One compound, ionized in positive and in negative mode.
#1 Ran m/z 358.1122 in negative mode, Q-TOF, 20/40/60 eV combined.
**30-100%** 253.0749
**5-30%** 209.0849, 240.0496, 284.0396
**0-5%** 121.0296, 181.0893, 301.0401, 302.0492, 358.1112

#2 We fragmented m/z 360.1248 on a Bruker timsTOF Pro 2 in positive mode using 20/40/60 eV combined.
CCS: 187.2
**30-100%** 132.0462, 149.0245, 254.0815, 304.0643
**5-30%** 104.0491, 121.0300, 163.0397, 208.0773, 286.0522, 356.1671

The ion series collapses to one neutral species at 359.1195 from 358.1122 as [M-H]-; 359.1175 from 360.1248 as [M+H]+.
From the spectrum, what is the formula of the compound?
C19H21NO4S
Assign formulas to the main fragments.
from the [M-H]- precursor, 302.0492 C15H12NO4S-, 284.0396 C15H10NO3S-, 253.0749 C15H11NO3-, 240.0496 C14H10NOS-, 121.0296 C7H5O2-
Give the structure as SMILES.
CC(C)(C)S(=O)Cc1cccc(NC(=O)c2ccc(C(=O)O)cc2)c1
